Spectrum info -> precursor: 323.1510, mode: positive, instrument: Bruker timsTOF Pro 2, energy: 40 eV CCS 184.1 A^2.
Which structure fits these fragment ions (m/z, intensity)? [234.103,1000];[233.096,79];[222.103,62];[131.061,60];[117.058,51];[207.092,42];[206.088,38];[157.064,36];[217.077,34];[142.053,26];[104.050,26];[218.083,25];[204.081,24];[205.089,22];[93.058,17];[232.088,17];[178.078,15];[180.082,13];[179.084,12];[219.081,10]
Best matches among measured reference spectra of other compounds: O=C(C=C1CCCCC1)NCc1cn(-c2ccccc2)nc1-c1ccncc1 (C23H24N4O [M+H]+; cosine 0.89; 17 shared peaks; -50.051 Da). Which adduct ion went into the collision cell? [M+H]+. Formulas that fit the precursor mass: C18H18N4O2 (+2.3 ppm), C17H23ClN2O2 (-3.4 ppm), C9H21F3N4O5 (-8.3 ppm), C16H17F3N4 (+9.9 ppm); 39 CHNOPSFCl formulas within 10 ppm. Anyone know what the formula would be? C18H18N4O2. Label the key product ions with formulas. 234.103 C15H12N3+; 222.103 C14H12N3+; 217.077 C15H9N2+. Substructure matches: amide; methoxy; benzene ring; pyridine; pyrazole. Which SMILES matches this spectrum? COCC(=O)NCc1cn(-c2ccccc2)nc1-c1ccncc1. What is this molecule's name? 2-methoxy-N-{[1-phenyl-3-(pyridin-4-yl)-1H-pyrazol-4-yl]methyl}acetamide.
